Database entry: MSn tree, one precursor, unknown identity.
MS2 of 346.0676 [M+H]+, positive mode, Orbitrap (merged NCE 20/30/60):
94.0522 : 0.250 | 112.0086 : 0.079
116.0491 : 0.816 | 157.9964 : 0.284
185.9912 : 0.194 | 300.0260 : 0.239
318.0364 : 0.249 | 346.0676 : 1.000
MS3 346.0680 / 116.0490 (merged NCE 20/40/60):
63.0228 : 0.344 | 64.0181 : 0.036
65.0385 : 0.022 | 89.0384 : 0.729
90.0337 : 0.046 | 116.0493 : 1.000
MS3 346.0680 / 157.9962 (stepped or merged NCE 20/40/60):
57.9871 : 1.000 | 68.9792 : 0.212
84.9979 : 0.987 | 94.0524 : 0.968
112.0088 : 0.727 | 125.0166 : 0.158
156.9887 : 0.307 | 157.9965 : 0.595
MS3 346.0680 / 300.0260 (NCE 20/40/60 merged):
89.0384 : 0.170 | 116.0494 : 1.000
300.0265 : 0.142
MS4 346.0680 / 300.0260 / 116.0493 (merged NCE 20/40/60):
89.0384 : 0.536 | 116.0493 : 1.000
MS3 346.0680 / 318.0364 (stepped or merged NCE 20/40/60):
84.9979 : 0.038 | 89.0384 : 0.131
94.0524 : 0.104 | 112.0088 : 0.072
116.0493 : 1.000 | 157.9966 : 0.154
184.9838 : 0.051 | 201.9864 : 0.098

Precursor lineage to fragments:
C16H16N3O2S2+, minus C8H10N2O2S2 gives C8H6N+
C16H16N3O2S2+, minus C11H10NO2 gives C5H6N2S2+
C16H16N3O2S2+, minus C2H6O gives C14H10N3OS2+, minus C6H4N2OS2 gives C8H6N+
C16H16N3O2S2+, minus C2H4 gives C14H12N3O2S2+
FORMULA: C16H15N3O2S2
SMILES: CCOC(=O)c1cnc(SC)nc1SCc1ccc(C#N)cc1
